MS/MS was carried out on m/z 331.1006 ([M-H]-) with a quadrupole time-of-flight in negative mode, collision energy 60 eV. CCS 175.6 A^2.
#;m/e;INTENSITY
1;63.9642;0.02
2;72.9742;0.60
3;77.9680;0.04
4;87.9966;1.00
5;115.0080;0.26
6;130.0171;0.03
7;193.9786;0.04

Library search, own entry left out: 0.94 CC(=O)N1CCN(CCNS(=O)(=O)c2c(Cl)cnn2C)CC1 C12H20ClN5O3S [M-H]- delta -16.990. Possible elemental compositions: C9H22FN4O4PS (-1.4 ppm), C13H21ClN4O2S (+1.5 ppm), C11H26ClN2O3PS (-3.5 ppm), C14H13F5N4 (+5.5 ppm), C20H22Cl2 (-6.0 ppm); 76 CHNOPSFCl formulas within 10 ppm. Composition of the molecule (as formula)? C13H21ClN4O2S. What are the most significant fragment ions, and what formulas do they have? 193.9786 C4H5ClN3O2S-. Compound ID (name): 4-chloro-N-(1-cyclopentylpyrrolidin-3-yl)-1-methyl-1H-pyrazole-5-sulfonamide. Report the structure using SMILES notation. Cn1ncc(Cl)c1S(=O)(=O)NC1CCN(C2CCCC2)C1.
